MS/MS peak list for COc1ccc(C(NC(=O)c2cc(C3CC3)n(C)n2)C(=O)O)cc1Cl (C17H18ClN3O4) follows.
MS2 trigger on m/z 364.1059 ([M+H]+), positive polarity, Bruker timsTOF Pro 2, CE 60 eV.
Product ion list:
'77.0385' '15.5' = C6H5+
'78.0463' '11.6' = C6H6+
'79.0538' '5.4' = C6H7+
'80.0498' '8.0'
'107.0496' '9.3' = C7H7O+
'108.0573' '100.0'
'128.0029' '18.9'
'135.0446' '5.3' = C8H7O2+
'143.0261' '27.4' = C7H8ClO+
'149.0240' '39.9' = C8H5O3+
'149.0717' '93.0' = C8H9N2O+
'164.0474' '25.4'
'171.0218' '14.0' = C8H8ClO2+
Ion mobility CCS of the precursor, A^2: 190.8
